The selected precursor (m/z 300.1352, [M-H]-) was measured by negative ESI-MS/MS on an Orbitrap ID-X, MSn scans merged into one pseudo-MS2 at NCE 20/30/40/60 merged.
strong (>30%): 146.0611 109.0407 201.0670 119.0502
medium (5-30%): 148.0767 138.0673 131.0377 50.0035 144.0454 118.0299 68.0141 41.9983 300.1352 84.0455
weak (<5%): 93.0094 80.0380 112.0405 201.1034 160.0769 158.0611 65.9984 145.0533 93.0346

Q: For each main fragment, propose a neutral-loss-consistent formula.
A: 146.0611 C9H8NO-; 119.0502 C8H7O-; 109.0407 C5H5N2O-
Q: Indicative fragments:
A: 41.9983 = cyanate
Q: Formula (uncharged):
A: C16H19N3O3
Q: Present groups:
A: phenol, urea, benzene ring
Q: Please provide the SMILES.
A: Oc1ccc2c(c1)CN(C(=O)Nc1c(C)noc1CC)CC2
